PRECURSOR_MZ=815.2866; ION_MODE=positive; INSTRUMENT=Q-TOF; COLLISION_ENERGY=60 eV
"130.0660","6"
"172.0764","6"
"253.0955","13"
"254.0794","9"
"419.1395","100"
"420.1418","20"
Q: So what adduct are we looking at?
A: [2M+Na]+
Q: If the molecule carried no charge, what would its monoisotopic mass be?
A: 396.1485
Q: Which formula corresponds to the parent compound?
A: C22H21FN2O4
Q: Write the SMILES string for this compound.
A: CC(=O)N1C=Cc2ccccc2C1CC(=O)NC(CC(=O)O)c1ccc(F)cc1
